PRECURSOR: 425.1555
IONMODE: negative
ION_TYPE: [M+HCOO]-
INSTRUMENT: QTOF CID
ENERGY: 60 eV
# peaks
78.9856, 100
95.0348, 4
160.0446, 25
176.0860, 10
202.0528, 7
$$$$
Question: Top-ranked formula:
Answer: C19H25FN2O3S
Question: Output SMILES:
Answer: CS(=O)(=O)C1CCC(NC(=O)N2CC=C(c3ccc(F)cc3)CC2)CC1
Question: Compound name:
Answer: 4-(4-fluorophenyl)-N-(4-methanesulfonylcyclohexyl)-1,2,3,6-tetrahydropyridine-1-carboxamide
